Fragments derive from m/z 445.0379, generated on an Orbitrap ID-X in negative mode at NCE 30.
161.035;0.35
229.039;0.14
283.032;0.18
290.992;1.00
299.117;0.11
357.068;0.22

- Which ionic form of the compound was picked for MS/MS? [M+Cl]-
- Assigned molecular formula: C17H16F2N4O2S2
- SMILES: O=S(=O)(c1cccn2c(SCc3cc(F)cc(F)c3)nnc12)N1CCCC1
- Name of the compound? 1-[(3-{[(3,5-DIFLUOROPHENYL)METHYL]SULFANYL}-[1,2,4]TRIAZOLO[4,3-A]PYRIDIN-8-YL)SULFONYL]PYRROLIDINE
